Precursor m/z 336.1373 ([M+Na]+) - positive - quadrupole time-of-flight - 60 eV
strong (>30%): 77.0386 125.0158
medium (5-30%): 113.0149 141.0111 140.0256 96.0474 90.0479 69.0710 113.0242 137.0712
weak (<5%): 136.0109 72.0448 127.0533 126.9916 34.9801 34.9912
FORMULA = C19H20FNO2
SMILES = O=C(NC(CO)Cc1ccc(F)cc1)C1(c2ccccc2)CC1
